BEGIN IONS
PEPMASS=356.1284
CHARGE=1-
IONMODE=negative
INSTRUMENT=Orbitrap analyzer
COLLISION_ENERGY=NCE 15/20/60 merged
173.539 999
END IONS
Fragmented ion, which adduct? [M+Cl]-. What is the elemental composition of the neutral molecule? C18H19N5O. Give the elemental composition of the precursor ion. C18H19ClN5O-.
